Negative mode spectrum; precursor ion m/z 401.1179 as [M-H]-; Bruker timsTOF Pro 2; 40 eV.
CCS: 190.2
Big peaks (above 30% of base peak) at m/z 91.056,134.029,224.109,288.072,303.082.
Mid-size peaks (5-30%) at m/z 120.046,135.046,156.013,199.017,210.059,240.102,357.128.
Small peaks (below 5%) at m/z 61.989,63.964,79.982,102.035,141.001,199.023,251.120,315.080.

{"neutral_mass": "402.1249", "precursor_ion": "C20H21N2O5S-", "fragments": "288.072 C15H14NO3S-; 224.109 C15H14NO-; 134.029 C4H8NO2S-", "formula": "C20H22N2O5S", "smiles": "O=C(O)c1ccc(CCNC(=O)c2cccc(S(=O)(=O)N3CCCC3)c2)cc1"}
